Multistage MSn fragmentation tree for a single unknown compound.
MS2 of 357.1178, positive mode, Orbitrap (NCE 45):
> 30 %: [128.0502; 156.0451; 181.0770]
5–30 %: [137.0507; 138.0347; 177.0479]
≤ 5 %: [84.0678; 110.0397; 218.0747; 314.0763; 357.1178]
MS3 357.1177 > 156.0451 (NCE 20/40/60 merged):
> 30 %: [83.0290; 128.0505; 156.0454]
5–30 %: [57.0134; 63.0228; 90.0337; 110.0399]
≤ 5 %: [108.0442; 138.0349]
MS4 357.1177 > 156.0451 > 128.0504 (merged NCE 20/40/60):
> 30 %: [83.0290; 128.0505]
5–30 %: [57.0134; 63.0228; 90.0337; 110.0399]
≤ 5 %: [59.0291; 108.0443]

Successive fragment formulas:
C18H18FN4OS+ -(C8H12FN3S)-> C10H6NO+ -(CO)-> C9H6N+
Which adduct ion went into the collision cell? [M+H]+. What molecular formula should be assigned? C18H17FN4OS. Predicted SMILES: Cc1cc(F)cnc1C(=O)N1CCN(c2nsc3ccccc23)CC1.
